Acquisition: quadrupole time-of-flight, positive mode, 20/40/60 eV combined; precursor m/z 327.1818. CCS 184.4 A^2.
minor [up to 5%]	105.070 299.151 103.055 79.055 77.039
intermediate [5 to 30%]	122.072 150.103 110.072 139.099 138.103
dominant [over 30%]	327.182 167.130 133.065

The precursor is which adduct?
[M+H]+
Deduce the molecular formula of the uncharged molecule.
C18H22N4O2
SMILES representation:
C(NC(=O)Cc1ccc2c(c1)CCO2)c1nnc(C2CCC2)n1C
